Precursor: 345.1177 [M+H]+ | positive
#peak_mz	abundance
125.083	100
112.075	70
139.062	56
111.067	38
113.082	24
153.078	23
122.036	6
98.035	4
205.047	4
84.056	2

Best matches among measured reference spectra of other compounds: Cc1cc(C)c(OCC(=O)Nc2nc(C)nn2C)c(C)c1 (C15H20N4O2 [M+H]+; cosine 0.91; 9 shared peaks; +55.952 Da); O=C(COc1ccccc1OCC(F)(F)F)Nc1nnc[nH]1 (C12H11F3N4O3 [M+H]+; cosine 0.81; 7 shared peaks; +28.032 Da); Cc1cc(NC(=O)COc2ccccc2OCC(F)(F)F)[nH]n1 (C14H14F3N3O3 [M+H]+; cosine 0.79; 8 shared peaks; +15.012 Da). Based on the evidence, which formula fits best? C14H15F3N4O3. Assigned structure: Cc1nc(NC(=O)COc2ccccc2OCC(F)(F)F)n(C)n1. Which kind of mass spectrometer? Bruker timsTOF Pro 2. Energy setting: 40 eV. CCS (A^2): 168.0.
